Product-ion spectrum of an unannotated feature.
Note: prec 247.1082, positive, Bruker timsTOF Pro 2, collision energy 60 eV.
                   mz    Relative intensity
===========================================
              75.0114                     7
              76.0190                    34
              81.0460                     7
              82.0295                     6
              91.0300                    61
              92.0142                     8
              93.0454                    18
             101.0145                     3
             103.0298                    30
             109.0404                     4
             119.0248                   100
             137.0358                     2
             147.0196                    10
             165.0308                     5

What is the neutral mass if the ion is [M+H]+? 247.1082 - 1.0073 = 246.1009 Da.
Only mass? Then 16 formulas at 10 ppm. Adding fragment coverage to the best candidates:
C13H14N2O3 +2.0 ppm, 92%
C11H16F2N2S +2.8 ppm, 40%
C7H15N6O2P +6.1 ppm, 51%
C11H11FN6 -8.1 ppm, 48%
Fragment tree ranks C13H14N2O3 first (+2.0 ppm, RDBE 8).
Fragments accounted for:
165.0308 C7H5N2O3+, loss of C6H10
147.0196 C7H3N2O2+, loss of C6H12O
119.0248 C6H3N2O+, loss of C7H12O2
103.0298 C6H3N2+, loss of C7H12O3
101.0145 C6HN2+, loss of C7H14O3
93.0454 C5H5N2+, loss of C8H10O3
91.0300 C5H3N2+, loss of C8H12O3
Proposed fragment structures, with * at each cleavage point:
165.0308 *OC(=O)c1cnc2onc(*)c2c1
147.0196 *C(=O)c1cnc2onc(*)c2c1
119.0248 *c1cnc2onc(*)c2c1
The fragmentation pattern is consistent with C=CC(C)OC(=O)c1cnc2onc(CC)c2c1, formula C13H14N2O3.
